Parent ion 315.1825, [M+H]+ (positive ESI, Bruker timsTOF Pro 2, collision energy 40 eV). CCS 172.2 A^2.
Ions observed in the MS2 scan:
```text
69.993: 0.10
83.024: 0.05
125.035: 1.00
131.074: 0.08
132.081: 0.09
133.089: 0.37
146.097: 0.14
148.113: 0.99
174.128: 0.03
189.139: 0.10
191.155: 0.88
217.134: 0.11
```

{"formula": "C17H22N4O2", "smiles": "Cc1cc(NC(=O)N2CCN(c3cccc(C)c3C)CC2)no1"}
